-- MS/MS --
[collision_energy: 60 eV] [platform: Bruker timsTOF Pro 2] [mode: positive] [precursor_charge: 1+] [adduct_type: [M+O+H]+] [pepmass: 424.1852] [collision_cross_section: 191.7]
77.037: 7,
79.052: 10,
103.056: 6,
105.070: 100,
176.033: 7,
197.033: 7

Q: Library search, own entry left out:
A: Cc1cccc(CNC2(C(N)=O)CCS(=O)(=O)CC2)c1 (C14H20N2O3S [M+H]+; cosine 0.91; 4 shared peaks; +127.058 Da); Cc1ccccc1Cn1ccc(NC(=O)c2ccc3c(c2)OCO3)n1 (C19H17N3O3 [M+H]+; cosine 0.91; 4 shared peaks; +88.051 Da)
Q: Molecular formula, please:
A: C21H24F3N3O2
Q: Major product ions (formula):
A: 197.033 C9H4F3N2+; 105.070 C8H9+
Q: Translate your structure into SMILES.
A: C(=O)(Cn1cccc(C(F)(F)F)c1=O)N1CCCN(Cc2ccc(C)cc2)CC1
